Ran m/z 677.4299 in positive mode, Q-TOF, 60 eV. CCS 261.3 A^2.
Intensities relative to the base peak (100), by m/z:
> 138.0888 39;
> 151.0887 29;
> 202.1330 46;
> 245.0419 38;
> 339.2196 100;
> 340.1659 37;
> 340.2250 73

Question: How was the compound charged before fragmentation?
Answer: [2M+H]+
Question: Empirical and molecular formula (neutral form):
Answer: C20H26N4O
Question: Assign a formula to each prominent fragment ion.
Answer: 339.2196 C20H27N4O+, 202.1330 C12H16N3+
Question: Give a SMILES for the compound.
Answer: CC(C)n1nc(-c2ccccc2)cc1NC(=O)C1CC2CCC1NC2
Question: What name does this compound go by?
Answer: N-[3-phenyl-1-(propan-2-yl)-1H-pyrazol-5-yl]-2-azabicyclo[2.2.2]octane-6-carboxamide
